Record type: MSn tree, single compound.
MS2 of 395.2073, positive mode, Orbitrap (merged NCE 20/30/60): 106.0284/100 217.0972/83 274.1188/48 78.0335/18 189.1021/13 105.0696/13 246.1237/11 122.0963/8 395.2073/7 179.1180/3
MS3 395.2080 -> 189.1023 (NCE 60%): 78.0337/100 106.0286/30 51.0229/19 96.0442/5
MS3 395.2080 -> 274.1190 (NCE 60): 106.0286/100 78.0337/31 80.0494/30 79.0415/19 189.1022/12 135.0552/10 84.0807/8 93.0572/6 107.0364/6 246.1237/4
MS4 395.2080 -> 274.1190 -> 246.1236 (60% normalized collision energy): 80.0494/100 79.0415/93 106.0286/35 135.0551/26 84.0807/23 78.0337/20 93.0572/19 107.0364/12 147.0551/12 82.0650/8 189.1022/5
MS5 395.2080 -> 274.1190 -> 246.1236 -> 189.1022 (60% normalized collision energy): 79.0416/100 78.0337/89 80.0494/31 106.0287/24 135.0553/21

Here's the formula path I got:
C22H27N4O3+ -(C11H14N2O2)-> C11H13N2O+
C22H27N4O3+ -(C8H11N)-> C14H16N3O3+ -(CO)-> C13H16N3O2+ -(C2H3NO)-> C11H13N2O+
{"adduct": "[M+H]+", "formula": "C22H26N4O3", "name": "N-(2-phenylethyl)-2-{[1-(pyridine-4-carbonyl)piperidin-3-yl]formamido}acetamide", "smiles": "O=C(CNC(=O)C1CCCN(C(=O)c2ccncc2)C1)NCCc1ccccc1"}
